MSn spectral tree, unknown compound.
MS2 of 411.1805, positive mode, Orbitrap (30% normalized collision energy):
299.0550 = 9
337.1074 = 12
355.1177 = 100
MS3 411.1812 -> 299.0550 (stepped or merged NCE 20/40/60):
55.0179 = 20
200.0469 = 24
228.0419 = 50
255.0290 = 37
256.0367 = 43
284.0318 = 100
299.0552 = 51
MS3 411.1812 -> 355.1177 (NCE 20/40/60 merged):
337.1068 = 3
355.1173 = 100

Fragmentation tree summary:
C24H27O6+ -(C8H16)-> C16H11O6+
C24H27O6+ -(C4H8)-> C20H19O6+
Question: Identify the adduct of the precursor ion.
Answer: [M+H-H2O]+
Question: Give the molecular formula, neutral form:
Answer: C24H28O7
Question: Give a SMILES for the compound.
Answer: COc1c(O)cc2oc3cc(O)c(CC=C(C)C)c(O)c3c(=O)c2c1CCC(C)(C)O
Question: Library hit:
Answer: Garcinone d
Question: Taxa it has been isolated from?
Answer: Garcinia mangostana, Garcinia morella, Garcinia dulcis, Cratoxylum cochinchinense
